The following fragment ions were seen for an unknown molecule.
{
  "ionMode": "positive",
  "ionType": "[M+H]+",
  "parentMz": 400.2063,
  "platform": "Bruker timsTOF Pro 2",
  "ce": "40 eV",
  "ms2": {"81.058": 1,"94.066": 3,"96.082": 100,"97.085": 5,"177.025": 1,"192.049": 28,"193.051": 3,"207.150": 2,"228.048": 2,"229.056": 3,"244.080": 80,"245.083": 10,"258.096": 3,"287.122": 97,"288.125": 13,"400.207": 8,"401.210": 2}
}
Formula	C22H29N3O2S
Smiles	COc1ccccc1-c1csc(C2CCN(CC(=O)NC3CCCC3)CC2)n1
Name	N-cyclopentyl-2-{4-[4-(2-methoxyphenyl)-1,3-thiazol-2-yl]piperidin-1-yl}acetamide
